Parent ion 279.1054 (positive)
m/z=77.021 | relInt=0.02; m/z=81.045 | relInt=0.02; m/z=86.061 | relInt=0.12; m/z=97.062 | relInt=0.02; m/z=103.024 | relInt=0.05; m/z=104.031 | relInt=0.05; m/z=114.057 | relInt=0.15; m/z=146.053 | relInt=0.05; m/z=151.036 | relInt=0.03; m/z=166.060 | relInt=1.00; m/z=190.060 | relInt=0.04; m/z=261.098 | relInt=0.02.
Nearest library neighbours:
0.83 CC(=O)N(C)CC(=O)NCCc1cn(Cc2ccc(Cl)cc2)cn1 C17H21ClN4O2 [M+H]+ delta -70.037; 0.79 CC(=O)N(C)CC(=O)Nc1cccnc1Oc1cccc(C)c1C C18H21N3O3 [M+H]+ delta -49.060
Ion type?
[M+H]+
Give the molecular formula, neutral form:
C10H13F3N4O2
Which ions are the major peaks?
166.060 C5H7F3N3+, 114.057 C5H8NO2+, 86.061 C4H8NO+
Moieties:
amide, pyrazole, trifluoromethyl
2D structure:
CC(=O)NC(C)C(=O)Nc1cc(C(F)(F)F)n(C)n1
What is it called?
2-acetamido-N-[1-methyl-5-(trifluoromethyl)-1H-pyrazol-3-yl]propanamide
Instrument:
Bruker timsTOF Pro 2
CE:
stepped 20/40/60 eV
CCS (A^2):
233.8
